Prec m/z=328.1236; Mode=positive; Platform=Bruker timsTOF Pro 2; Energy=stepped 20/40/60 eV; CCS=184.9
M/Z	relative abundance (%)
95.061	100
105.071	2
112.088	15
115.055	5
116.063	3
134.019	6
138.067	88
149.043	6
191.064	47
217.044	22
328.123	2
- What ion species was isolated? [M+H]+
- Elemental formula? C16H17N5OS
- What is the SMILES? Cc1ccccc1-c1cnc(NC(=O)NCc2nccn2C)s1
